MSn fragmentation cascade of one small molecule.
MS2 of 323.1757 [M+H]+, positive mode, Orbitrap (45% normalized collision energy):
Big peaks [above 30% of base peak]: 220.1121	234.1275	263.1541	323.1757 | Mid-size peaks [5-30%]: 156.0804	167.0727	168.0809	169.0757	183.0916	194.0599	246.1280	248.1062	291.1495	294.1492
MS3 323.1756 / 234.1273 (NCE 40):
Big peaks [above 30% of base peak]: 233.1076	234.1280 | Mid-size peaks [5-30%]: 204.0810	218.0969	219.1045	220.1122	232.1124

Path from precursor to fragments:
C20H23N2O2+, minus C3H7NO2 gives C17H16N+
Formula	C20H22N2O2
Class	Akuammilan and related alkaloids
Smiles	CC=C1CN2CCC34C(=Nc5ccccc53)C2CC1C4C(=O)OC
Name	Strictamine
Main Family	Apocynaceae
